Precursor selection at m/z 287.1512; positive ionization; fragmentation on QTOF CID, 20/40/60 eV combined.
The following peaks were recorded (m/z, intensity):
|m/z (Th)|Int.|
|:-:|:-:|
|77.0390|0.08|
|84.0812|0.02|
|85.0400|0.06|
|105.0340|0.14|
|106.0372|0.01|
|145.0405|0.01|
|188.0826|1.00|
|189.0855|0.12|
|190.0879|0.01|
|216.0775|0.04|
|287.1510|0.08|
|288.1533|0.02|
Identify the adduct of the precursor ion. [M+H]+. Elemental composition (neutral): C15H18N4O2. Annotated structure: c1(N(C)CC(=O)N2CCCC2)noc(-c2ccccc2)n1. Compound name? 2-[methyl(5-phenyl-1,2,4-oxadiazol-3-yl)amino]-1-(pyrrolidin-1-yl)ethan-1-one.
